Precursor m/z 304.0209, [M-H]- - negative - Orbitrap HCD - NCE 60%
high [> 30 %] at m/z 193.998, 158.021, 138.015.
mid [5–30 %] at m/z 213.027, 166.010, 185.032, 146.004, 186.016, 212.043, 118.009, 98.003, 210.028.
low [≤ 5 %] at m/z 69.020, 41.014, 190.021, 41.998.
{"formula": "C10H7ClF3N5O", "fragments": "193.998 C7H4ClF3N-, 186.016 C8H3F3NO-, 166.010 C8H2F2NO-, 158.021 C7H3F3N-, 138.015 C7H2F2N-, 69.020 CHN4-", "rdbe": "8", "smiles": "O=C(Cn1cnnn1)Nc1cc(C(F)(F)F)ccc1Cl", "name": "N-[2-chloro-5-(trifluoromethyl)phenyl]-2-(1H-tetraazol-1-yl)acetamide"}
